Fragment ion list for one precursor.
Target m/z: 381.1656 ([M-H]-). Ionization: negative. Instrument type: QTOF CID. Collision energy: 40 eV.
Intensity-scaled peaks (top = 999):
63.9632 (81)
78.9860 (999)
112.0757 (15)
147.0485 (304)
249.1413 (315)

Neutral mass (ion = [M-H]-): 381.1656 + 1.0073 = 382.1729 Da.
Formula: C19H27FN2O3S, +0.6 ppm, RDBE 7 (one of 89 candidates at 10 ppm).
Can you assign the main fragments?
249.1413 C14H18FN2O-, loss of C5H8O2S
147.0485 C6H11O2S-, loss of C13H15FN2O
78.9860 CH3O2S-, loss of C18H23FN2O
63.9632 O2S-, loss of C19H26FN2O
Matched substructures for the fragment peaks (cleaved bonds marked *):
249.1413 *CC(=O)NC1CCN(Cc2ccc(F)cc2)CC1
147.0485 *CS(=O)(=O)C1CCCC1
78.9860 *CS(*)(=O)=O
On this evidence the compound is 2-(cyclopentanesulfonyl)-N-{1-[(4-fluorophenyl)methyl]piperidin-4-yl}acetamide (C19H27FN2O3S), SMILES O=C(CS(=O)(=O)C1CCCC1)NC1CCN(Cc2ccc(F)cc2)CC1.
